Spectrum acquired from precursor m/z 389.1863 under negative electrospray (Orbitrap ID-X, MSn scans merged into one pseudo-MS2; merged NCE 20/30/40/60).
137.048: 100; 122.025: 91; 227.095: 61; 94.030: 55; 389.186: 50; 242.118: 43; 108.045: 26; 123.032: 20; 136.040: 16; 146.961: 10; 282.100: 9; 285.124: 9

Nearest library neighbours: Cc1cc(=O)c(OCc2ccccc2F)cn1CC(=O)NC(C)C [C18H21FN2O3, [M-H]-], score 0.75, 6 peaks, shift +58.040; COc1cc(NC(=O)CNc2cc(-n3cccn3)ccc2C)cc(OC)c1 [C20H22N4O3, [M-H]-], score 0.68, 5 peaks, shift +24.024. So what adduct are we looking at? [M-H]-. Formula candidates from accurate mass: C16H27F5N2O3 (-1.6 ppm), C11H31ClN8O3S (+1.9 ppm), C24H26N2O3 (-2.0 ppm), C21H27FN2O4 (-4.9 ppm); 40 CHNOPSFCl formulas within 5 ppm. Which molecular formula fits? C24H26N2O3. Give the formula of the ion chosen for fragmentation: C24H25N2O3-. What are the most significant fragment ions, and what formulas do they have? 242.118 C15H16NO2-, 227.095 C14H13NO2-, 137.048 C7H7NO2-, 136.040 C7H6NO2-, 123.032 C6H5NO2-, 122.025 C6H4NO2-, 108.045 C6H6NO-, 94.030 C5H4NO-. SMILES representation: Cc1ccc(COc2cn(CC(=O)NCCc3ccccc3)c(C)cc2=O)cc1.
